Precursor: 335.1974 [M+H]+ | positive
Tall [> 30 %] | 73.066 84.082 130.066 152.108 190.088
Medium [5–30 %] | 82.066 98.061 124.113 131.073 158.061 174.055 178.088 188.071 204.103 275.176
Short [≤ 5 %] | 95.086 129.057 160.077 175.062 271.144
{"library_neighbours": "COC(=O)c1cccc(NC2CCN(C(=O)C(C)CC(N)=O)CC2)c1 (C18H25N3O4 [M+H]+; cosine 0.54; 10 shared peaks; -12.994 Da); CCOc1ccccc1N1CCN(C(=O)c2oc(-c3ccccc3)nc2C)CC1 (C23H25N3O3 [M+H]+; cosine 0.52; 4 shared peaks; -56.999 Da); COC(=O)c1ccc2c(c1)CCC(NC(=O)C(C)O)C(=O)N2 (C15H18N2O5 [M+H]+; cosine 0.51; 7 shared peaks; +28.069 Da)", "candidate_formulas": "C19H22N6 (-1.4 ppm), C18H26N2O4 (+2.6 ppm), C16H23FN6O (-4.8 ppm), C15H30N2O4S (-7.5 ppm); 29 CHNOPSFCl formulas within 10 ppm", "formula": "C18H26N2O4", "fragments": "190.088 C11H12NO2+; 158.061 C10H8NO+; 152.108 C9H14NO+; 131.073 C9H9N+; 130.066 C9H8N+; 124.113 C8H14N+; 84.082 C5H10N+; 73.066 C4H9O+", "rdbe": "7", "smiles": "C1CN(C(=O)C(C)(C)OC)CCC1Nc1cccc(C(=O)OC)c1", "instrument": "Bruker timsTOF Pro 2", "collision_energy": "40 eV", "ccs": "184.0"}
